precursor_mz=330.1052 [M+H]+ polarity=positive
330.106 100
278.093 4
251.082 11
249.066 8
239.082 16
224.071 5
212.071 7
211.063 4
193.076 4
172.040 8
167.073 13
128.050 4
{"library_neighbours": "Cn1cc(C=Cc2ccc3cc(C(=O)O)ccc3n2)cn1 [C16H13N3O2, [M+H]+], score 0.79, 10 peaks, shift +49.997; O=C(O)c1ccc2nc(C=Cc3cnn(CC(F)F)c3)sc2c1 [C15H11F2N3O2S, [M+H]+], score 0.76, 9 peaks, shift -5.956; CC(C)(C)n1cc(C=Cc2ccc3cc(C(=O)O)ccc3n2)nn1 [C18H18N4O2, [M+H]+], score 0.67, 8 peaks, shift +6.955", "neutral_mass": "329.0976", "formula": "C17H13F2N3O2", "smiles": "O=C(O)c1ccc2nc(C=Cc3cnn(CC(F)F)c3)ccc2c1", "instrument": "Bruker timsTOF Pro 2", "collision_energy": "stepped 20/40/60 eV", "ccs": "172.2"}
